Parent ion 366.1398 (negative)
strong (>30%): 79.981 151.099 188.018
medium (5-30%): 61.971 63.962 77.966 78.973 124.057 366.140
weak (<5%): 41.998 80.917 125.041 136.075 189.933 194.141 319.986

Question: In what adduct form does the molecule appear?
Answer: [M-H]-
Question: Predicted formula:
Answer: C16H22FN5O2S
Question: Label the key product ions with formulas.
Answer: 194.141 C9H16N5-, 188.018 C7H7FNO2S-, 151.099 C7H11N4-, 79.981 H2NO2S-, 78.973 HNO2S-, 77.966 NO2S-, 63.962 O2S-, 61.971 NOS-
Question: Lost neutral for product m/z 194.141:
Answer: C7H5FO2S
Question: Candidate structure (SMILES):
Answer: Cc1nc(NCCNS(=O)(=O)c2cc(F)ccc2C)cc(N(C)C)n1
Question: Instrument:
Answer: Orbitrap ID-X, MSn scans merged into one pseudo-MS2
Question: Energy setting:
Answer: NCE 20/40/45/60 merged
